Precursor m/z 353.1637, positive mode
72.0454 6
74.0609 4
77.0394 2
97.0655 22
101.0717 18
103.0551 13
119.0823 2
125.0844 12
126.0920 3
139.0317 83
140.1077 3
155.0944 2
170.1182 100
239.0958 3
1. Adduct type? [M+H]+
2. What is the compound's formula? C18H25ClN2O3
3. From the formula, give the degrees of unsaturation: 7
4. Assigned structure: CC(NC(=O)CN1CCOC2(CCOCC2)C1)c1ccccc1Cl
5. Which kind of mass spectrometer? Bruker timsTOF Pro 2
6. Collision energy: 40 eV
7. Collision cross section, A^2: 184.4
